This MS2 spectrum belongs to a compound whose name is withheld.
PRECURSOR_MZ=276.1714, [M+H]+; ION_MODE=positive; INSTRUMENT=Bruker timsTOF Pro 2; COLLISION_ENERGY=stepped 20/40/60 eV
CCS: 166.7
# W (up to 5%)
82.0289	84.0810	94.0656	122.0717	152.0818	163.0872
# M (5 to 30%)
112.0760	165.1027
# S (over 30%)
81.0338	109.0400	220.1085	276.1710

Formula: C15H21N3O2
Smiles: CC(C)(C)n1ncc(C(=O)N(C)Cc2ccoc2)c1C
